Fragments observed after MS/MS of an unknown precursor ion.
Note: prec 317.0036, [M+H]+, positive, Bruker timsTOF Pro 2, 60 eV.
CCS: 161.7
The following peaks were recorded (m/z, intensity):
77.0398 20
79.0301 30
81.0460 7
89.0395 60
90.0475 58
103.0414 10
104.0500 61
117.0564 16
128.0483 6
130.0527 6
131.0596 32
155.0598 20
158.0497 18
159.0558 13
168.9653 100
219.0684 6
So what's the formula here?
C13H9BrN4O
Write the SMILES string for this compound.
Brc1cccc(Cc2noc(-c3cnccn3)n2)c1
Name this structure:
2-{3-[(3-bromophenyl)methyl]-1,2,4-oxadiazol-5-yl}pyrazine
